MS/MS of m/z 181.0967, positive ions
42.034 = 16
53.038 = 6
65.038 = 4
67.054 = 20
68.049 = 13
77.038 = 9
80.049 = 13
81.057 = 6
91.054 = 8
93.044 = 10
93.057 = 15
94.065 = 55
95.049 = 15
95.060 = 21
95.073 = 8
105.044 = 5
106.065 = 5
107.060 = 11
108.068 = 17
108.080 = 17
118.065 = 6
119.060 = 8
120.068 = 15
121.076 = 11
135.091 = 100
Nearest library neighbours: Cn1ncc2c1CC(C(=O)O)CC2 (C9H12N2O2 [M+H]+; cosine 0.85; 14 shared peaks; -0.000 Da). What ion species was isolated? [M+H]+. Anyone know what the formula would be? C9H12N2O2. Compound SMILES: n1c2c(cn1C)C(C(=O)O)CCC2. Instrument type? Orbitrap ID-X. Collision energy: NCE 60.
